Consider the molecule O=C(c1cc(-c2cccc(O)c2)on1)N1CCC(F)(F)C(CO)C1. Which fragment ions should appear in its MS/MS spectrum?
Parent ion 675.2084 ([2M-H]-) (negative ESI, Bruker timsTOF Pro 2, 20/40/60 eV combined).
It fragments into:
160.0407 143
186.0199 20
337.1009 999
Collision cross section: 242.1
